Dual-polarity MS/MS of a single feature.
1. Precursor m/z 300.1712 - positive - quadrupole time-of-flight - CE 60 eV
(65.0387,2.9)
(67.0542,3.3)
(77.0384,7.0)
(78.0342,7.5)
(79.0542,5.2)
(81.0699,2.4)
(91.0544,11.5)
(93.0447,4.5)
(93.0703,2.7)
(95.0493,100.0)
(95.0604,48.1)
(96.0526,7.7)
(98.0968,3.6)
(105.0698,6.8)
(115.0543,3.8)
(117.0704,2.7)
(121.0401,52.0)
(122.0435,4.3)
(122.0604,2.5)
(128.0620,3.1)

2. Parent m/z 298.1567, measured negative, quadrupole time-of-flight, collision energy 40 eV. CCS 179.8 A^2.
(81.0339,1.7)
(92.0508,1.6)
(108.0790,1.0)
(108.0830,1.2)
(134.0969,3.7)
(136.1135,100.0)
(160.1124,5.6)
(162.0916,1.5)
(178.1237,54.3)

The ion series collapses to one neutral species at 299.1639 from 300.1712 as [M+H]+; 299.1640 from 298.1567 as [M-H]-.
Based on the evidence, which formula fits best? C17H21N3O2
Key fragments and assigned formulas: from the [M+H]+ precursor, 121.0401 C6H5N2O+; 95.0604 C5H7N2+; 95.0493 C6H7O+; 91.0544 C7H7+; 78.0342 C5H4N+
SMILES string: Cc1ccc(C2CC(C)CCN2C(=O)Nc2ccncc2)o1
